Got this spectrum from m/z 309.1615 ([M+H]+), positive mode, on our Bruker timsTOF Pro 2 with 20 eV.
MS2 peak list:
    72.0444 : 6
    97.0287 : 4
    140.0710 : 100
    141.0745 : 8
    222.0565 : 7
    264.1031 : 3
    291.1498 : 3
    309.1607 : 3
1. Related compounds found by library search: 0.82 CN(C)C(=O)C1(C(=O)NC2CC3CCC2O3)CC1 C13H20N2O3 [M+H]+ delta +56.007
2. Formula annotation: C16H21FN2O3
3. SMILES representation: CC(C)Oc1ccc(NC(=O)C2(C(=O)N(C)C)CC2)c(F)c1
